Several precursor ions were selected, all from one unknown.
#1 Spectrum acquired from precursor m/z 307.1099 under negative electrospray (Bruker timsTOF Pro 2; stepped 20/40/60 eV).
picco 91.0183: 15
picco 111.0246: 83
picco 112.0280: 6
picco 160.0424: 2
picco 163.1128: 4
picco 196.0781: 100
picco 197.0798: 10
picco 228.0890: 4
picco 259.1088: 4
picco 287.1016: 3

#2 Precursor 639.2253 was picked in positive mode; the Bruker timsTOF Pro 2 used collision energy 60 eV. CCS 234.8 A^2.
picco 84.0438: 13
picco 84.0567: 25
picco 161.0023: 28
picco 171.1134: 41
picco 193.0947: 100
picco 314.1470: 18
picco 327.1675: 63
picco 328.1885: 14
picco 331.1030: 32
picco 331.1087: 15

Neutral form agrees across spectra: 308.1172 from 307.1099 as [M-H]-; 308.1180 from 639.2253 as [2M+Na]+.
FORMULA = C15H17FN2O4
FRAGMENTS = from the [2M+Na]+ precursor, 193.0947 C8H14N2NaO2+, 171.1134 C8H15N2O2+, 84.0438 C4H6NO+
SMILES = CCCN(C(=O)c1c(O)cccc1F)C1CC(=O)N(C)C1=O
